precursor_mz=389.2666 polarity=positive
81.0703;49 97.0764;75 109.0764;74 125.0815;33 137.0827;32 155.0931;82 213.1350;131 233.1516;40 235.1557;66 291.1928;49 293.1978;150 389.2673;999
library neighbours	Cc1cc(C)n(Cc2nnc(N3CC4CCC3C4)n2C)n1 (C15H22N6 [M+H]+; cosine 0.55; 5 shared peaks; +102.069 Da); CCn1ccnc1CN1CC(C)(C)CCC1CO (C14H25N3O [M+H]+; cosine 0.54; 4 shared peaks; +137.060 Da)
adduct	[M+H]+
formula	C20H32N6O2
smiles	COCCn1c(Cn2nc(C)cc2C)nnc1N1CC2(CCCC2)OCC1C
instrument	Bruker timsTOF Pro 2
collision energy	stepped 20/40/60 eV
ccs	195.3
